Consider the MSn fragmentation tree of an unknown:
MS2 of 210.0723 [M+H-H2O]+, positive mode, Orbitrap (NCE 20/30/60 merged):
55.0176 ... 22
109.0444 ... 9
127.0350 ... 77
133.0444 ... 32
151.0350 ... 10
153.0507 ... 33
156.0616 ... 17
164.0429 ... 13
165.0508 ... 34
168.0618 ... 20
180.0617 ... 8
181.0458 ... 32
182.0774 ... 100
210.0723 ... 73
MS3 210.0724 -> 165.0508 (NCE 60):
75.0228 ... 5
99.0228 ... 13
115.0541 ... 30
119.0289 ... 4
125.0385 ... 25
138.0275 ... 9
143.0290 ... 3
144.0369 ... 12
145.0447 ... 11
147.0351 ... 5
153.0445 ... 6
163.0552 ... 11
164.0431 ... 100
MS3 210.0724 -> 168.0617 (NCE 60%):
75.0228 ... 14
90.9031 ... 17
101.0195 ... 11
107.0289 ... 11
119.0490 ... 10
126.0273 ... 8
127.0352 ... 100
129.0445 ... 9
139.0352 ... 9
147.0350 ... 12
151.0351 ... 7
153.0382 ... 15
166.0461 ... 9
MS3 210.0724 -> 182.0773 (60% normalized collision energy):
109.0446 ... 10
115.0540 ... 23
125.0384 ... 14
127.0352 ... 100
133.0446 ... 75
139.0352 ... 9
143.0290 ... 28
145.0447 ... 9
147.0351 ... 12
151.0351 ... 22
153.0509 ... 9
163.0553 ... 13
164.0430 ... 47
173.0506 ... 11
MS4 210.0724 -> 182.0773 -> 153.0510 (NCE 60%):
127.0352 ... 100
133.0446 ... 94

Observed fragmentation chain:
C11H10F2NO+ -(CH3NO)-> C10H7F2+
C11H10F2NO+ -(C2H2O)-> C9H8F2N+
C11H10F2NO+ -(CO)-> C10H10F2N+ -(CH3N)-> C9H7F2+
Q: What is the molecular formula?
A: C11H11F2NO2
Q: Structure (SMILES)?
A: O=C(O)C1CNCC1c1ccc(F)cc1F
Q: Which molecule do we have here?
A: (3S,4R)-4-(2,4-DIFLUOROPHENYL)PYRROLIDINE-3-CARBOXYLIC ACID
